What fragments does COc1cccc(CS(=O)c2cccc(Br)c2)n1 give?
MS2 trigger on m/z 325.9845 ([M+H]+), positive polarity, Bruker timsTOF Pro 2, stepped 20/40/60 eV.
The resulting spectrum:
80.0504 / 12 = C5H6N+
91.0426 / 10 = C6H5N+
108.0452 / 14 = C6H6NO+
123.0688 / 100 = C7H9NO+
Ion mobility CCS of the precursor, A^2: 157.4
